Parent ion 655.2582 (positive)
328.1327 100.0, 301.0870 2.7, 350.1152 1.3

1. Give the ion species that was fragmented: [2M+H]+
2. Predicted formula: C14H21N3O4S
3. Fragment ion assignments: 328.1327 C14H22N3O4S+
4. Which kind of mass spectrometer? Bruker timsTOF Pro 2
5. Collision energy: 20 eV
6. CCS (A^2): 232.9
